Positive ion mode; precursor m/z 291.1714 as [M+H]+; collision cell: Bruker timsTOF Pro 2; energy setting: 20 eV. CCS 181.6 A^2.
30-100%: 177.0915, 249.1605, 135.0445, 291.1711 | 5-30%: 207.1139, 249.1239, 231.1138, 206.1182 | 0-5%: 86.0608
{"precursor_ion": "C16H23N2O3+", "fragments": "249.1605 C14H21N2O2+, 249.1239 C13H17N2O3+, 231.1138 C13H15N2O2+, 207.1139 C11H15N2O2+, 206.1182 C12H16NO2+, 177.0915 C11H13O2+, 135.0445 C8H7O2+", "formula": "C16H22N2O3", "smiles": "C1CC(=O)NCCN1Cc1ccc(C(=O)OC(C)C)cc1"}
